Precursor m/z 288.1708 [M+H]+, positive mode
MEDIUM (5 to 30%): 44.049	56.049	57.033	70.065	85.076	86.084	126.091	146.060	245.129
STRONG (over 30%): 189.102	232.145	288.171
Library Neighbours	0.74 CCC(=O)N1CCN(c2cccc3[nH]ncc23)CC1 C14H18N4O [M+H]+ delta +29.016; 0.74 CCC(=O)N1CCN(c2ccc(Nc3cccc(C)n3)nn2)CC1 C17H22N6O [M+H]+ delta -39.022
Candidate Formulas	C7H23FN7O2P (+0.1 ppm), C8H23ClFN7O (-0.5 ppm), C16H21N3O2 (+0.5 ppm); 8 CHNOPSFCl formulas within 5 ppm
Formula	C16H21N3O2
Smiles	CCC(=O)N1CCN(CCOc2ccccc2C#N)CC1
Instrument	Orbitrap ID-X, MSn scans merged into one pseudo-MS2
Collision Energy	NCE 20/30/40/60 merged
